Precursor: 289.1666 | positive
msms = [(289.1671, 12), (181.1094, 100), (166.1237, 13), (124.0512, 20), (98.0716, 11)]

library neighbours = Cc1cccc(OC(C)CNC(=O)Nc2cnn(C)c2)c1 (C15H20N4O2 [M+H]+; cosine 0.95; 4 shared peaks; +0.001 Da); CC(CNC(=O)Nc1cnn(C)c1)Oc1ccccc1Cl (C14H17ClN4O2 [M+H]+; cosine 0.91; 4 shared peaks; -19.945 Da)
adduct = [M+H]+
candidate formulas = C15H20N4O2 (+2.4 ppm), C15H28OS2 (+4.0 ppm), C12H24ClF3N2 (+4.6 ppm); 15 CHNOPSFCl formulas within 10 ppm
formula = C15H20N4O2
precursor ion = C15H21N4O2+
fragments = 181.1094 C8H13N4O+, 166.1237 C10H16NO+, 124.0512 C5H6N3O+, 98.0716 C4H8N3+
smiles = Cc1ccccc1OC(C)CNC(=O)Nc1ccn(C)n1
instrument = Bruker timsTOF Pro 2
collision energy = 20 eV
ccs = 167.8
